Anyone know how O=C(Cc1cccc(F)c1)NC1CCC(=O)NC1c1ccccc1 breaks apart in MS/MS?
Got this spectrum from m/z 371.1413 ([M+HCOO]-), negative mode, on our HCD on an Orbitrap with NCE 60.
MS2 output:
pk 41.9981 193; pk 44.9977 932; pk 89.0391 24; pk 109.0453 1000
